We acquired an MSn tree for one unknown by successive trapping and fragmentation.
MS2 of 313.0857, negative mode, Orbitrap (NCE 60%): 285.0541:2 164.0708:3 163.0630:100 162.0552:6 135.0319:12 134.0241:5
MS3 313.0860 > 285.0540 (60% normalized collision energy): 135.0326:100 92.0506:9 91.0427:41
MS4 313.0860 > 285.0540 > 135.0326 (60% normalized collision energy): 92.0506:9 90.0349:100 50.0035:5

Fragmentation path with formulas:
C13H17N2O5S- -(C2H4)-> C11H13N2O5S- -(C4H8NO3S)-> C7H5NO2-
PRECURSOR_TYPE: [M-H]-
Chemical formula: C13H18N2O5S
Tentative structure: CCOC(=O)c1ccc(NS(=O)(=O)N2CCOCC2)cc1
